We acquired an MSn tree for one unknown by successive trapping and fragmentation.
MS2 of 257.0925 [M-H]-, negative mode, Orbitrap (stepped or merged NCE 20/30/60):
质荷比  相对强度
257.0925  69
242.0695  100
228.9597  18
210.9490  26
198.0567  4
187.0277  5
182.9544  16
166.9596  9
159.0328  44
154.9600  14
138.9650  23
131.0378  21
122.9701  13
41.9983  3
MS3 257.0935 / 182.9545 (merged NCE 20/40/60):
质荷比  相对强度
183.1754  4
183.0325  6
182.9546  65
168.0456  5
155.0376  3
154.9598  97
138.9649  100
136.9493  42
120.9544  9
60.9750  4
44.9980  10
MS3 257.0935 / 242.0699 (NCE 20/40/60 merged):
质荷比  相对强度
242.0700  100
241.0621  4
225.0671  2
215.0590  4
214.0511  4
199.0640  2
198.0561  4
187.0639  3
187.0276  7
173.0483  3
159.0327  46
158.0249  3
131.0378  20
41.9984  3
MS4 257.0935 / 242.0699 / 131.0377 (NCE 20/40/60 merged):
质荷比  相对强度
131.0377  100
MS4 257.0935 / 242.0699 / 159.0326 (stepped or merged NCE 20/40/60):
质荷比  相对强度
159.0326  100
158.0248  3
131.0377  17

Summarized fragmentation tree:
C14H13N2O3-, minus CH3 gives C13H10N2O3-, minus C5H5NO2 gives C8H5NO-
C14H13N2O3-, minus CH3 gives C13H10N2O3-, minus C4H5NO gives C9H5NO2-
Q: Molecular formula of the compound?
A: C14H14N2O3
Q: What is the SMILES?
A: COc1ccc2[nH]c(=O)c(C(=O)NC3CC3)cc2c1
